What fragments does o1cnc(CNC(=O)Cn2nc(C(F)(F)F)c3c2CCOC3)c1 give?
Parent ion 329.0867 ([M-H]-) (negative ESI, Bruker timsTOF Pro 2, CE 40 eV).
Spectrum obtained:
- 30-100%: 155.0429; 175.0493
- 5-30%: 68.9967; 135.0365; 161.0332; 191.0434
- 0-5%: 105.0494; 115.0297; 148.0514; 173.0326
